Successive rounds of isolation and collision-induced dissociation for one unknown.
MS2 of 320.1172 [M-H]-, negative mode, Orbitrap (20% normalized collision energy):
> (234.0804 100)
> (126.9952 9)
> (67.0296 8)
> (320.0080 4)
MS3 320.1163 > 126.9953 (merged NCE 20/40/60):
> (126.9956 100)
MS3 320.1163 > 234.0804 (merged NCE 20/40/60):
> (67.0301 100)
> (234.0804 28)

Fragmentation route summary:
C16H19ClN3O2- -(C10H15N3O)-> C6H4ClO-
{"formula": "C16H20ClN3O2", "smiles": "CC(C)(Oc1ccc(Cl)cc1)C(=O)NCCCn1ccnc1"}
